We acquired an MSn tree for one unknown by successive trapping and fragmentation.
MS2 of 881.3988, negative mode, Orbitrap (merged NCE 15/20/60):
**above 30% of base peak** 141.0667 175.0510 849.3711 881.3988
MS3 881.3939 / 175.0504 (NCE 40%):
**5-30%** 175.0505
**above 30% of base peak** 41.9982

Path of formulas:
C49H53N8O8-, minus C40H46N6O6 gives C9H7N2O2-
- What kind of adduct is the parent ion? [M-H]-
- Based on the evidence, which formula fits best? C49H54N8O8
- Classification: Organoheterocyclic compounds > Naphthopyrans
- Structure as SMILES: COCC1CC(c2ncc(-c3ccc4c(c3)COc3cc5c(ccc6[nH]c(C7CCC(C)N7C(=O)C(NC(=O)OC)C(C)C)nc65)cc3-4)[nH]2)N(C(=O)C(NC(=O)OC)c2ccccc2)C1
- Chemical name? Velpatasvir
